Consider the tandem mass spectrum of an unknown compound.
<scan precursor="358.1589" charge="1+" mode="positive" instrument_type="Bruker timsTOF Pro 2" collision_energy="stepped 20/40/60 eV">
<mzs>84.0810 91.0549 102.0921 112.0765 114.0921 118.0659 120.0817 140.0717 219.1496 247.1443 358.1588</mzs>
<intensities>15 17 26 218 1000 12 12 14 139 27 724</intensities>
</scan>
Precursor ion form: [M+H]+. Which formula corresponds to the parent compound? C19H23N3O2S. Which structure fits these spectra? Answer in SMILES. CC1COCCN1CC(=O)Nc1cccc(CSc2ccccn2)c1.
